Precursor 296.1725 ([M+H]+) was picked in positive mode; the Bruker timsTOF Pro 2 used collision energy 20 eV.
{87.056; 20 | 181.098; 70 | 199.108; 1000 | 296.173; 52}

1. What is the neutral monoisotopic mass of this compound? 295.1644
2. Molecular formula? C13H21N5O3
3. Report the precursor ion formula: C13H22N5O3+
4. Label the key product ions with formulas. 199.108 C9H15N2O3+, 181.098 C9H13N2O2+
5. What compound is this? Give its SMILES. CCc1nncn1CCNC(=O)NC1CCC(C(=O)O)C1
